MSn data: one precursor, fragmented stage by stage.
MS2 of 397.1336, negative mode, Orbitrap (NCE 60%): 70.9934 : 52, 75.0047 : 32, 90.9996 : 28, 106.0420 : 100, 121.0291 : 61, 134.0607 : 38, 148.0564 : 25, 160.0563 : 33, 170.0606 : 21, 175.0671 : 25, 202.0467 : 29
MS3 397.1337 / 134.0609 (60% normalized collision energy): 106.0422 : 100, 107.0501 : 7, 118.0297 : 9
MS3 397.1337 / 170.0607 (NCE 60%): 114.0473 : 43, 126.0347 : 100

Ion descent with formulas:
C20H18F5N2O-, minus C12H10F5N gives C8H8NO-
Q: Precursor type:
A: [M-H]-
Q: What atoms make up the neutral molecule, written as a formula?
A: C20H19F5N2O
Q: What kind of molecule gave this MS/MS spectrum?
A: Tryptamines and derivatives
Q: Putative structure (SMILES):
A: Fc1ccc2c(CCNCc3cccc(OCC(F)(F)C(F)F)c3)c[nH]c2c1
Q: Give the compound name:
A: Idalopirdine
